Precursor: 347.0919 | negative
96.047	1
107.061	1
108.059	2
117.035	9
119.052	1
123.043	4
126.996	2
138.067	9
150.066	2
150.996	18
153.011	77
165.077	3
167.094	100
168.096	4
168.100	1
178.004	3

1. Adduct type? [M-H]-
2. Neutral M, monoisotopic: 348.0989
3. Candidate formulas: C16H17ClN4O3 (+0.7 ppm), C12H21ClF3N2O2P (+3.0 ppm), C14H16N6O3S (-3.7 ppm), C11H23ClF2N4S2 (-8.3 ppm); 107 CHNOPSFCl formulas within 10 ppm
4. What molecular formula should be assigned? C16H17ClN4O3
5. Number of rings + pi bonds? 10
6. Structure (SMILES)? O=C(C1Cc2cc(Cl)ccc2O1)N1CCC(c2nc(=O)[nH][nH]2)CC1
7. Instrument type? Bruker timsTOF Pro 2
8. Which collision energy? 60 eV
9. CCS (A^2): 190.0
